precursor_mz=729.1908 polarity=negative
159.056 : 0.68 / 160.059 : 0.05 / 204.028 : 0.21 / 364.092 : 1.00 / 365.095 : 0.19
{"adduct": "[2M-H]-", "formula": "C17H14F3N3O3", "groups": "amide; benzene ring; imidazole; trifluoromethyl", "smiles": "CC(NC(=O)c1ccc(OC(F)(F)F)cc1)c1ccc2[nH]c(=O)[nH]c2c1", "instrument": "Bruker timsTOF Pro 2", "collision_energy": "20/40/60 eV combined", "ccs": "266.7"}
